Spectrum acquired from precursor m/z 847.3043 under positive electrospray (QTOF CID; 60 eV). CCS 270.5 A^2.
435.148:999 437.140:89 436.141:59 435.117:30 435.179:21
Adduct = [2M+Na]+
Formula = C21H24N4O3S
